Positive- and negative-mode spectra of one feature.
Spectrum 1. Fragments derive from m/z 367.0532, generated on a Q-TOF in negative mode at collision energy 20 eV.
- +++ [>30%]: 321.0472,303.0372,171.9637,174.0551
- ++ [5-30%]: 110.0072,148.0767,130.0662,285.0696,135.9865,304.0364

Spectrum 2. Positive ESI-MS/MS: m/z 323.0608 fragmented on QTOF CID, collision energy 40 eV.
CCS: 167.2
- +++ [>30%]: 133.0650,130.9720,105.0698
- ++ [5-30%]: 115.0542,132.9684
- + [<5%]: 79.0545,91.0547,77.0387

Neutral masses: 322.0550 from 367.0532 as [M+HCOO]-; 322.0535 from 323.0608 as [M+H]+.
Chemical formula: C15H15ClN2O2S. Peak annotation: from the [M+H]+ precursor, 133.0650 C9H9O+; 130.9720 C5H4ClS+; 115.0542 C9H7+; 105.0698 C8H9+; 79.0545 C6H7+. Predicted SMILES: O=C(NCc1ccc(Cl)s1)NC1c2ccccc2CC1O.
